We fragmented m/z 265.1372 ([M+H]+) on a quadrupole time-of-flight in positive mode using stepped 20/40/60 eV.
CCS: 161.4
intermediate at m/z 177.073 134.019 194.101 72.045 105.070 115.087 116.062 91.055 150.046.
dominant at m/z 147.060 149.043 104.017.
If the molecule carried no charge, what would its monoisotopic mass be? 264.1296. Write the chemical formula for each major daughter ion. 177.073 C11H13S+; 149.043 C9H9S+; 147.060 C5H11N2OS+; 134.019 C8H6S+; 104.017 C3H6NOS+. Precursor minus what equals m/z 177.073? C3H8N2O. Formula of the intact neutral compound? C14H20N2OS. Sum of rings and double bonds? 6. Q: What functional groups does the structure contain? amide; primary amine; thioether; benzene ring. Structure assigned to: (2R)-2-amino-1-(2-methyl-3-phenylthiomorpholin-4-yl)propan-1-one. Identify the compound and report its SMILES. CC(N)C(=O)N1CCSC(C)C1c1ccccc1.
